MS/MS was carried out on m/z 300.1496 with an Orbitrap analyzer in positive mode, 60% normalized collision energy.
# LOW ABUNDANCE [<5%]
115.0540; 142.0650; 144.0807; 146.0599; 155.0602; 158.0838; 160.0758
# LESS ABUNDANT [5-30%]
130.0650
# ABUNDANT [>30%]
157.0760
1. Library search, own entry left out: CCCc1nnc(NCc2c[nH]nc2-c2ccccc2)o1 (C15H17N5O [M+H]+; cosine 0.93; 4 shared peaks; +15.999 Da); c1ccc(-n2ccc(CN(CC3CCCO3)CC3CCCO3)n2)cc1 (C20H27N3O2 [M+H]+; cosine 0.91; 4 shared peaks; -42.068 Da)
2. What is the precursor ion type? [M+H]+
3. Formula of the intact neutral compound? C20H17N3
4. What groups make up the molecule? secondary amine, benzene ring, pyridine
5. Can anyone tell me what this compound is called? bis(quinolylmethyl)amine
6. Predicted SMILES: C(NCc1ccc2ccccc2n1)c1ccc2ccccc2n1
